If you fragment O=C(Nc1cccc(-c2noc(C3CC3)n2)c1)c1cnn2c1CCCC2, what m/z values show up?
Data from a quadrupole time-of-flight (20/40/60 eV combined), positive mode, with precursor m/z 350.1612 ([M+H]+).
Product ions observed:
mz = np.array([94.0660,121.0404,121.0769,123.0926,149.0718,264.1259,282.1357,350.1623])
intensity = np.array([2,6,2,5,100,4,49,77])
annotation = ["C6H8N+","C6H5N2O+","C7H9N2+","C7H11N2+","C8H9N2O+","C15H14N5+","C15H16N5O+","C19H20N5O2+"]
Collision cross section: 193.7
